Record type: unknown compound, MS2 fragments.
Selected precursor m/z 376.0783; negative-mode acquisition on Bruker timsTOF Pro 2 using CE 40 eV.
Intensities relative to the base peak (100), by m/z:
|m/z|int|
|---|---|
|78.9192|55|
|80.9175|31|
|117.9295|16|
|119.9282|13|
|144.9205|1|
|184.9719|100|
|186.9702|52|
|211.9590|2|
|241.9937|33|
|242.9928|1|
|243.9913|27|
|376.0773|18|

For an [M-H]- ion, the uncharged species has mass 376.0783 + 1.0073 = 377.0856 Da.
Allowing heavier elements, C16H20BrN5O fits at +1.2 ppm (RDBE 9).
Formulas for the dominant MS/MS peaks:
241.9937 C8H9BrN3O-, loss of C8H10N2
184.9719 C6H6BrN2-, loss of C10H13N3O
78.9192 Br-, loss of C16H19N5O; bromide
Answer: C16H20BrN5O, n1cc2c(n1C)CCCC2N(C)C(=O)c1[nH]nc(C2CC2)c1Br
